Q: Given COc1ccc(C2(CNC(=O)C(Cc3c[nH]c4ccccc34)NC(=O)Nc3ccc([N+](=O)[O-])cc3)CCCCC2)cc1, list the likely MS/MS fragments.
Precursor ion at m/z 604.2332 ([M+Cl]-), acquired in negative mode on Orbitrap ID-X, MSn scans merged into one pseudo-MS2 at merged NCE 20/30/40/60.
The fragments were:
41.9983[10]
45.9932[14]
107.0375[4]
111.0196[4]
137.0354[40]
300.1464[5]
301.1545[56]
333.1447[3]
430.2120[100]
568.2552[4]
604.2316[3]
